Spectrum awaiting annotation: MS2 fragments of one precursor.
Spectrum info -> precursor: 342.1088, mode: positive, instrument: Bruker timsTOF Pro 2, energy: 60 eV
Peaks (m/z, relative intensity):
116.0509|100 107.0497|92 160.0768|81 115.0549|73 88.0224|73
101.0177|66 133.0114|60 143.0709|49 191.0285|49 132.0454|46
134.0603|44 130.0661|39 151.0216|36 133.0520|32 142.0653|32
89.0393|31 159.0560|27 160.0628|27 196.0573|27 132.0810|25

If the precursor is [M+H]+, then M = 342.1088 - 1.0073 = 341.1015 Da.
Mass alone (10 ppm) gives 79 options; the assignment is C15H17F2N3O2S, error +1.7 ppm, RDBE 8.
Fragment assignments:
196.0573 C10H8F2NO+, loss of C5H10N2OS
142.0653 C10H8N+, loss of C5H10F2N2O2S
132.0810 C9H10N+, loss of C6H8F2N2O2S
107.0497 C7H7O+, loss of C8H11F2N3OS
Compound: N1(c2nc(CC)ns2)CCOC(c2ccc(OC(F)F)cc2)C1; Formula: C15H17F2N3O2S
